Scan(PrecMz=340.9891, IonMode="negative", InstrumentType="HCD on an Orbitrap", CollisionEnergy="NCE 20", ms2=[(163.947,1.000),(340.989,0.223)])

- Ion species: [M-H]-
- What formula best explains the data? C14H9Cl2FN2O3
- Structure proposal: COC(=O)c1cccc(NC(=O)c2cc(F)c(Cl)nc2Cl)c1
